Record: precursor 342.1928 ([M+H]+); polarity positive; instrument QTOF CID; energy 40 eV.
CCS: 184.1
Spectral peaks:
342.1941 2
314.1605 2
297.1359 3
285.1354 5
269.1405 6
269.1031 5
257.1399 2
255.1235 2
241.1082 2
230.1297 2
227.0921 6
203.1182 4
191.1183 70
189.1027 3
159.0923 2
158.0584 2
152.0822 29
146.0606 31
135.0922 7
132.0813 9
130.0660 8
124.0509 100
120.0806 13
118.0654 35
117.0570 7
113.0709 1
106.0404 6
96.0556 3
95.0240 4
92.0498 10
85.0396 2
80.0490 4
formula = C18H23N5O2
smiles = CCOc1cncc(NCC2CC(=O)N(CC)C2c2cccnc2)n1
